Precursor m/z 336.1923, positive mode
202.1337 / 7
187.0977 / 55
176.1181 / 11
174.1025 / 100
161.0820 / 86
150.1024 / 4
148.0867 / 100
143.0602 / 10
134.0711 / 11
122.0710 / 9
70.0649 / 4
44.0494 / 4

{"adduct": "[M+H]+", "formula": "C18H21N7", "fragments": "174.1025 C10H12N3+, 161.0820 C8H9N4+, 148.0867 C8H10N3+", "smiles": "c1nc(C2CCC2)cc(N2CCN(c3ncnc4cc[nH]c34)CC2)n1", "instrument": "Orbitrap ID-X", "collision_energy": "NCE 60%"}
